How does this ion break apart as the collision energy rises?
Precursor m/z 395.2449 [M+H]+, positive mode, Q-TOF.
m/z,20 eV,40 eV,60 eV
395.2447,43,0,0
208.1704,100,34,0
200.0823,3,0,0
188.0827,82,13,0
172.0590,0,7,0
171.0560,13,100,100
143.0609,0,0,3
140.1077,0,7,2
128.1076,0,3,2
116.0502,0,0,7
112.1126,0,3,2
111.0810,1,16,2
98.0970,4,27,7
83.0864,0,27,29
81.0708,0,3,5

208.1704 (C13H22NO+) dominates at low energy and 171.0560 (C10H7N2O+) at high energy.
Q: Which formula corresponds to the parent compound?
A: C23H30N4O2
Q: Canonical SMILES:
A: CC1CCC(C(=O)N2CCC(C)(NC(=O)c3cn(-c4ccccc4)cn3)CC2)C1
Q: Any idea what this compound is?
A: N-[4-methyl-1-(3-methylcyclopentanecarbonyl)piperidin-4-yl]-1-phenyl-1H-imidazole-4-carboxamide
